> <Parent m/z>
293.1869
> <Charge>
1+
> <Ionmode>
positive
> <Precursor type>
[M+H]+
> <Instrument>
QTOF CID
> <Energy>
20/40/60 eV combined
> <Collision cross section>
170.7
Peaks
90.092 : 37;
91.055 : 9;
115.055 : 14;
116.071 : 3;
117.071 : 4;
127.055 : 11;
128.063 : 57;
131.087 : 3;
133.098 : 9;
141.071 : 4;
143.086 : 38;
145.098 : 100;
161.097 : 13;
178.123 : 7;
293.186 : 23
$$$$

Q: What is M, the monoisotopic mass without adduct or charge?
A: 292.1787
Q: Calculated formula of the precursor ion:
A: C16H25N2O3+
Q: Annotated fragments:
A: 161.097 C11H13O+; 145.098 C6H13N2O2+; 143.086 C11H11+; 128.063 C10H8+; 127.055 C10H7+; 115.055 C9H7+; 91.055 C7H7+; 90.092 C4H12NO+
Q: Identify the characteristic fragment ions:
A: 91.055 = benzyl/tropylium
Q: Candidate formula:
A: C16H24N2O3
Q: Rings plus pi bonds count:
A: 6
Q: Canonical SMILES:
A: CCC(CO)NC(=O)NCC1CCOC1c1ccccc1
